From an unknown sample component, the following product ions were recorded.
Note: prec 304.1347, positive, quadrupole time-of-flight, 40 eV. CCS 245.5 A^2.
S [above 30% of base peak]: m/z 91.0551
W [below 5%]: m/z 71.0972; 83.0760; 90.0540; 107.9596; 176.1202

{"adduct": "[M+Na]+", "neutral_mass": "281.1449", "precursor_ion": "C15H23NNaO2S+", "fragments": "91.0551 C7H7+", "diagnostic_ions": "91.0551 = benzyl/tropylium", "formula": "C15H23NO2S", "rdbe": "5", "smiles": "c1cccc(C(C)NS(=O)(=O)CC2CCCCC2)c1"}
